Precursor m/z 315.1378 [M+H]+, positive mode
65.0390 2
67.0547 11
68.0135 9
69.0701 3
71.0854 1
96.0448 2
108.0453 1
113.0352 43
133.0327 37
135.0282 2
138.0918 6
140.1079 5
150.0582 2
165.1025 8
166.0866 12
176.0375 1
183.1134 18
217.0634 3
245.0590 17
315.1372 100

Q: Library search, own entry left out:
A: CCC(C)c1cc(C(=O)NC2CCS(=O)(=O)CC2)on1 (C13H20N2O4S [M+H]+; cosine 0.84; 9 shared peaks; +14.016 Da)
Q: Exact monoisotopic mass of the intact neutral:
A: 314.1300
Q: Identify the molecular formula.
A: C14H22N2O4S
Q: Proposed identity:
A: N-(1,1-dioxo-1lambda6-thian-4-yl)-3-(pentan-3-yl)-1,2-oxazole-5-carboxamide
Q: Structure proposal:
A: CCC(CC)c1cc(C(=O)NC2CCS(=O)(=O)CC2)on1
Q: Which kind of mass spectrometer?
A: Bruker timsTOF Pro 2
Q: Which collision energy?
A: 20/40/60 eV combined
Q: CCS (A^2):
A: 179.6
